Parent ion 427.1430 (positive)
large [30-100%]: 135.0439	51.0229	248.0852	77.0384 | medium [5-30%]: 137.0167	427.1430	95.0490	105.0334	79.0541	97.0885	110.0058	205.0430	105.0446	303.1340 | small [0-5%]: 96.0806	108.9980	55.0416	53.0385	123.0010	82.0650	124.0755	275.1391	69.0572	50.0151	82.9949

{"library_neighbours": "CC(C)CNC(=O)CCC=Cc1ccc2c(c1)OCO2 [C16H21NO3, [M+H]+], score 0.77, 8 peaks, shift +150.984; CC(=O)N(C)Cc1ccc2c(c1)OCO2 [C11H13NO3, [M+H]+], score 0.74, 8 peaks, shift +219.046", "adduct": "[M+H]+", "formula": "C21H22N4O4S", "smiles": "O=C(CN1CCC(c2nc(-c3cccs3)no2)CC1)NCc1ccc2c(c1)OCO2", "instrument": "Orbitrap ID-X, MSn scans merged into one pseudo-MS2", "collision_energy": "NCE 20/30/40/60 merged"}
